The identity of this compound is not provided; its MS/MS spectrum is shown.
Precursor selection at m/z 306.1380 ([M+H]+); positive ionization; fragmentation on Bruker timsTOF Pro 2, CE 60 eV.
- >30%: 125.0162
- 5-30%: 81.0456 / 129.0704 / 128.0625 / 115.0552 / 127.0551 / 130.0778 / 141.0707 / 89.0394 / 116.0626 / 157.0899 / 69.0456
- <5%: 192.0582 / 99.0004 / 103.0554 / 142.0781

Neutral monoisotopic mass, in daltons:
305.1295
PRECURSOR_FORMULA:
C16H21ClN3O+
Which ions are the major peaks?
141.0707 C11H9+, 130.0778 C10H10+, 129.0704 C10H9+, 128.0625 C10H8+, 127.0551 C10H7+, 125.0162 C7H6Cl+, 115.0552 C9H7+, 81.0456 C4H5N2+
m/z 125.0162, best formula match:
C7H6Cl+
Identify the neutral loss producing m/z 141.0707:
C5H12ClN3O
Any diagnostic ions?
125.0162 = chlorobenzyl
Deduce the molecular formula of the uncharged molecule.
C16H20ClN3O
Unsaturation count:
8
Annotated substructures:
secondary amine, benzene ring, imidazole, aryl chloride
Predicted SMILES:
Clc1ccccc1C1(CNCc2ncc[nH]2)CCOCC1
